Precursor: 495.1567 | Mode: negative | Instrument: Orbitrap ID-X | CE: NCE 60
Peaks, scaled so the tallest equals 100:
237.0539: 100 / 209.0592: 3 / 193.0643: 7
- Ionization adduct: [M-H]-
- Mass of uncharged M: 496.1634
- Formula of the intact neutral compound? C29H24N2O6
- Assigned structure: CC(Oc1ccc2c(-c3ccccc3)cc(=O)oc2c1)C(=O)NC(Cc1c[nH]c2ccccc12)C(=O)O
- Which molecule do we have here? EiM07-19711
